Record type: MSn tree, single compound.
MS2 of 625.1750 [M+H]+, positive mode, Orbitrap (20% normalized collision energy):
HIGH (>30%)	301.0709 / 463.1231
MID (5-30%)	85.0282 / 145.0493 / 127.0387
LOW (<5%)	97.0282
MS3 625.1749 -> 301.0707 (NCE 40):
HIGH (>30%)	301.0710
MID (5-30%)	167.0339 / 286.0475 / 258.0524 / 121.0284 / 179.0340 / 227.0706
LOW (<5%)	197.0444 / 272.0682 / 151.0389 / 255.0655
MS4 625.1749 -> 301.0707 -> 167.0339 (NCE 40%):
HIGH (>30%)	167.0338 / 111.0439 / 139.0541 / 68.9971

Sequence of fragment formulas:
C28H33O16+ -(C12H20O10)-> C16H13O6+
Q: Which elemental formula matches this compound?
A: C28H32O16
Q: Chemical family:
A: Flavonoids / Flavonoid glycosides
Q: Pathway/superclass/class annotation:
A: Shikimates and Phenylpropanoids; Flavonoids
Q: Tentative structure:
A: COc1cc(O)c2c(=O)c(OC3OC(CO)C(O)C(O)C3O)c(-c3ccc(OC4OC(CO)C(O)C(O)C4O)cc3)oc2c1
Q: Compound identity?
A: Complanatuside
